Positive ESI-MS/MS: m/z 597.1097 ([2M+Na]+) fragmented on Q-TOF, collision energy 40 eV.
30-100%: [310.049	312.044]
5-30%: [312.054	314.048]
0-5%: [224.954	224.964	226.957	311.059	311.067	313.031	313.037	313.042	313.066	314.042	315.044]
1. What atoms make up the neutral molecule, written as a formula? C12H15Cl2N3O
2. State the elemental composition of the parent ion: C24H30Cl4N6NaO2+
